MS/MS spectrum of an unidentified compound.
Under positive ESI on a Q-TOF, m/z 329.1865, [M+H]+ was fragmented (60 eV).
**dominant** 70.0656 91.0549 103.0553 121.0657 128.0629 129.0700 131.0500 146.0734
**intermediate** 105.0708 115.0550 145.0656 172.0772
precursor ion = C19H25N2O3+
formula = C19H24N2O3
smiles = COc1cccc(C2CCCN2C(=O)C2CC(=O)N(C3CC3)C2)c1
